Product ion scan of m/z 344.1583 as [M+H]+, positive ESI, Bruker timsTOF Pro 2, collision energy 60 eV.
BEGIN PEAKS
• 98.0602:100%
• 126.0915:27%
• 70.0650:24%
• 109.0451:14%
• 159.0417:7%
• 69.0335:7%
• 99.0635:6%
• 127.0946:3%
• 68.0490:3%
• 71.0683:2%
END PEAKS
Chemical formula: C16H20F3N3O2
Which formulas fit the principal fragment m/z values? 126.0915 C7H12NO+; 98.0602 C5H8NO+; 70.0650 C4H8N+
Inferred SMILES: FC(F)(F)C(NC(=O)NCCCN1CCCC1=O)c1ccccc1
